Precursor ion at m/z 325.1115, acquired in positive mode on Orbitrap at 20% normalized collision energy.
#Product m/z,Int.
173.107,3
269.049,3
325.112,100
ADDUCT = [M+H]+
FORMULA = C17H16N4OS
GROUPS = benzene ring, furan
SMILES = CC(C)(C)c1ccc(-c2nn3c(-c4ccco4)nnc3s2)cc1
